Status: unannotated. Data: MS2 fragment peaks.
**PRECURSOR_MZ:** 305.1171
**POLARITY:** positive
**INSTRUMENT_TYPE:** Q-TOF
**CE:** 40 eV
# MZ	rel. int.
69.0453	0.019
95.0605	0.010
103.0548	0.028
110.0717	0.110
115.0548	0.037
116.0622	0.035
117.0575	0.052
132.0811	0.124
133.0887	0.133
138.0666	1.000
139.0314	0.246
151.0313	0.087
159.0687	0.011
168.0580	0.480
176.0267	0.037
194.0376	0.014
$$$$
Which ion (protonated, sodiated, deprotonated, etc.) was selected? [M+H]+. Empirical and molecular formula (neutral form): C15H17ClN4O. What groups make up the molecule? urea; benzene ring; pyrazole; aryl chloride. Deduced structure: Cc1cc(NC(=O)N2CCc3ccc(Cl)cc3C2)nn1C.
